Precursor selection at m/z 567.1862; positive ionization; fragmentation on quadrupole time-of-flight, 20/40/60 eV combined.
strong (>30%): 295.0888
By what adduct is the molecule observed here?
[2M+Na]+
Neutral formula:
C15H16N2OS
